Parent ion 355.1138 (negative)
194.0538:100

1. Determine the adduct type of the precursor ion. [M+Cl]-
2. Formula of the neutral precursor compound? C16H18F2N4O
3. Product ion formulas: 194.0538 C9H6F2N3-
4. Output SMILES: O=C(CCC1CCNC1)Nc1cc(-c2cc(F)cc(F)c2)[nH]n1
5. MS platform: Orbitrap ID-X
6. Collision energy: 60% (normalized)
